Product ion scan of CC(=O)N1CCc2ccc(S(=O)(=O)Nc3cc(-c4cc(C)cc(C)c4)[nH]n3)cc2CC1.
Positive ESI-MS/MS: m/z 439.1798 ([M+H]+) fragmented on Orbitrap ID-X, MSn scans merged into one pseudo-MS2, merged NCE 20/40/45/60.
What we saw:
[
115.0543(62)
130.0652(76)
144.0808(184)
158.0964(81)
172.0871(57)
186.1027(73)
187.1104(999)
439.1799(170)
]
